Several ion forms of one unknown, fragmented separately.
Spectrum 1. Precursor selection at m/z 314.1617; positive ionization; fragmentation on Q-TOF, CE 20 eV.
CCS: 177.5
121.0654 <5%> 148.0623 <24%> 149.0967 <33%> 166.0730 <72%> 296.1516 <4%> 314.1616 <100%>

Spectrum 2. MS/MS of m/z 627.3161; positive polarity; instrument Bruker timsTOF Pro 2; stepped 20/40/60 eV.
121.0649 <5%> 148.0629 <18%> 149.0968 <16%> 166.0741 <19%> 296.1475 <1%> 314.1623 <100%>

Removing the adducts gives 313.1544 from 314.1617 as [M+H]+, 313.1544 from 627.3161 as [2M+H]+.
1. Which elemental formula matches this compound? C16H19N5O2
2. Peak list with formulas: from the [2M+H]+ precursor, 314.1623 C16H20N5O2+; 166.0741 C6H8N5O+; 149.0968 C10H13O+; 148.0629 C6H6N5+; 121.0649 C8H9O+
3. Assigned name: (6-{[1-(4-methoxyphenyl)propyl]amino}-[1,2,4]triazolo[4,3-b]pyridazin-3-yl)methanol
4. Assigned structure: CCC(Nc1ccc2nnc(CO)n2n1)c1ccc(OC)cc1
